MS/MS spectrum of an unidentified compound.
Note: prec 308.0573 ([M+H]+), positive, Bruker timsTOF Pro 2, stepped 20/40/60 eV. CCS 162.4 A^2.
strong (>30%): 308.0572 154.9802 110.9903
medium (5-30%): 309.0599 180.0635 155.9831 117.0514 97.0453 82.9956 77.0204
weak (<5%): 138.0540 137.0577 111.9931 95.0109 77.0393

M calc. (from [M+H]+): 308.0573 - 1.0073 = 307.0500 Da
Elemental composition C12H12F3NO3S (+3.3 ppm, RDBE 6), picked from 64 formulas within 10 ppm.
Which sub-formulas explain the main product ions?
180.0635 C7H9F3NO+, loss of C5H4O2S
154.9802 C6H3O3S+, loss of C6H10F3N
137.0577 C6H8F3+, loss of C6H5NO3S
117.0514 C6H7F2+, loss of C6H6FNO3S
110.9903 C5H3OS+, loss of C7H10F3NO2
97.0453 C6H6F+, loss of C6H7F2NO3S
77.0204 C3H3F2+, loss of C9H10FNO3S
Best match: O=C(O)c1ccc(C(=O)N2CCCC(C(F)(F)F)C2)s1 [C12H12F3NO3S]
